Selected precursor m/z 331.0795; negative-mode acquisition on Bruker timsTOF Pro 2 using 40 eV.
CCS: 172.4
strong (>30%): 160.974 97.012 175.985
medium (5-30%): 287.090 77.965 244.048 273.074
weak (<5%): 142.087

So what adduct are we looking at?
[M-H]-
Molecular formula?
C13H20N2O4S2
Please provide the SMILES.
Cc1ccsc1S(=O)(=O)N1CCC(N(C)CC(=O)O)CC1
